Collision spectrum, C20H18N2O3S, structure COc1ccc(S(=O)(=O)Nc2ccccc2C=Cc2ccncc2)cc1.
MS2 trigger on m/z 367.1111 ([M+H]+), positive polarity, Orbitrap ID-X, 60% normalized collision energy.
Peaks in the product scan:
+++ [30-100%] at m/z 195.0919.
++ [5-30%] at m/z 79.0414.
